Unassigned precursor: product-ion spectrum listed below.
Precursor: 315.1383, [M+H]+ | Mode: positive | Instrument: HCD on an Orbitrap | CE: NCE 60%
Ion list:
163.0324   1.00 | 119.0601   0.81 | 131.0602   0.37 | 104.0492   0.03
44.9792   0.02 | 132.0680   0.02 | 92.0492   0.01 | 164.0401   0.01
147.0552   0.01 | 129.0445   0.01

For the [M+H]+ case the neutral comes to 315.1383 - 1.0073 = 314.1310 Da.
At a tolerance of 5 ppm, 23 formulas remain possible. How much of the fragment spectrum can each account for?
C15H18N6S -1.1 ppm, 99%
C14H22N2O4S +3.2 ppm, 99%
C12H19FN6OS -4.7 ppm, 100%
Rather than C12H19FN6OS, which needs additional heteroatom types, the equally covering C15H18N6S is selected (-1.1 ppm, RDBE 10).
Interpretation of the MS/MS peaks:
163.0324 C8H7N2S+, loss of C7H12N4
131.0602 C8H7N2+, loss of C7H12N4S
119.0601 C7H7N2+, loss of C8H12N4S
The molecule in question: 2-[(1-cyclohexyltetrazol-5-yl)sulfanylmethyl]-1H-benzimidazole (C15H18N6S), SMILES c1ccc2[nH]c(CSc3nnnn3C3CCCCC3)nc2c1.
